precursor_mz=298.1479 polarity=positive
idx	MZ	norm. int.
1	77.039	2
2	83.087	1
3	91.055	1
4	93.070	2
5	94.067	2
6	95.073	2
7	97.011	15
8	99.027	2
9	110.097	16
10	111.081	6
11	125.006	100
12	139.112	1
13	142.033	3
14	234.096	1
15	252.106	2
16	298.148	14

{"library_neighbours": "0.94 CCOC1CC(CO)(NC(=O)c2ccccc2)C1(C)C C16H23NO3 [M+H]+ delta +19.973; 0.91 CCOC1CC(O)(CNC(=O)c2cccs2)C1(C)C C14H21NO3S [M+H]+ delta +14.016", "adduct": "[M+H]+", "formula": "C15H23NO3S", "smiles": "CCOC1CC(CO)(NC(=O)c2cscc2C)C1(C)C", "instrument": "Bruker timsTOF Pro 2", "collision_energy": "20/40/60 eV combined", "ccs": "166.8"}
